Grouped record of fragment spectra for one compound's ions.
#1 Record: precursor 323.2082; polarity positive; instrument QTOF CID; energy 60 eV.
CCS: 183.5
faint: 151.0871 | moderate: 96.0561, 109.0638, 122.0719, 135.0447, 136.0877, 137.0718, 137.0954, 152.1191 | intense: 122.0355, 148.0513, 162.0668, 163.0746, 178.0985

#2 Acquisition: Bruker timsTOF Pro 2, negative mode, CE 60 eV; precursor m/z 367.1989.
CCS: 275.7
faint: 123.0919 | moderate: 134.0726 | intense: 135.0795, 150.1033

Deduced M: 322.2009 from 323.2082 as [M+H]+, 322.2007 from 367.1989 as [M+HCOO]-.
FORMULA	C16H26N4O3
FRAGMENTS	from the [M+H]+ precursor, 178.0985 C9H12N3O+, 162.0668 C8H8N3O+, 152.1191 C8H14N3+, 135.0447 C8H7O2+, 122.0355 C5H4N3O+
SMILES	CC(C)(C)c1ncc(NC(=O)NCC2(CCO)CCOC2)cn1
